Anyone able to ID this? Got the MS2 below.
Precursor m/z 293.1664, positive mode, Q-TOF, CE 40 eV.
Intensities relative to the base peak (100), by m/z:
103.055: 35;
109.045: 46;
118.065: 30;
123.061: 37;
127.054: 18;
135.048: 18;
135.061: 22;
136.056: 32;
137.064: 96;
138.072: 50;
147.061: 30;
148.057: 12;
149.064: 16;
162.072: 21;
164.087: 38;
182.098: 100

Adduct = [M+H]+
Formula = C16H21FN2O2
Name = N-cyclopentyl-2-(4-fluorophenyl)morpholine-4-carboxamide
Smiles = O=C(NC1CCCC1)N1CCOC(c2ccc(F)cc2)C1
